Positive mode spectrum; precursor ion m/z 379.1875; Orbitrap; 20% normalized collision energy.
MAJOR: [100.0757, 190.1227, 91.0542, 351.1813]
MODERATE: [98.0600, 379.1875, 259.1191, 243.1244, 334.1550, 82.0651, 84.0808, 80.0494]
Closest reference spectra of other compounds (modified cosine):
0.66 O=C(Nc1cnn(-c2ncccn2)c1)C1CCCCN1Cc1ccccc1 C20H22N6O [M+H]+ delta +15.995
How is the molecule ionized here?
[M+H]+
Exact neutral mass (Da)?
378.1804
Which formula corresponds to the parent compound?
C20H22N6O2
functional_groups:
amide; tertiary amine; benzene ring; pyrrolidine
Which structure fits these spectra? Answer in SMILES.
O=C(CN1CCC(OCc2ccccc2)C1)Nc1cccc(-c2nn[nH]n2)c1
